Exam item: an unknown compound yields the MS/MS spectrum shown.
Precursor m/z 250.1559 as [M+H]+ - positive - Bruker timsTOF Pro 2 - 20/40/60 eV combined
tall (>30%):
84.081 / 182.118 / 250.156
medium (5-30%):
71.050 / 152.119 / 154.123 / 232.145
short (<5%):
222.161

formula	C13H19N3O2
name	1-(oxolane-2-carbonyl)-3-(1H-pyrazol-1-yl)piperidine
smiles	O=C(C1CCCO1)N1CCCC(n2cccn2)C1
